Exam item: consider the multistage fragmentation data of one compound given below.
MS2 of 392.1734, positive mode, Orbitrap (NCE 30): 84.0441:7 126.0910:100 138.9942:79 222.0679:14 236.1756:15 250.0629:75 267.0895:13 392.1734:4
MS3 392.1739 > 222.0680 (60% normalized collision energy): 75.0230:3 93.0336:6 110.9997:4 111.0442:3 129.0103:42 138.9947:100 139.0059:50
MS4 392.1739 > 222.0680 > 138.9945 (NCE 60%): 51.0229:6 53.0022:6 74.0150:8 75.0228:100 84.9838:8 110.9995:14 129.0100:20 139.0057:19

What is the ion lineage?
C20H27ClN3O3+ -(C8H14N2O2)-> C12H13ClNO+ -(C5H9N)-> C7H4ClO+
Give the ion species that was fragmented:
[M+H]+
Chemical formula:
C20H26ClN3O3
Inferred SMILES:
CC(C)N1CC(NC(=O)C2CCCN(C(=O)c3ccc(Cl)cc3)C2)CC1=O
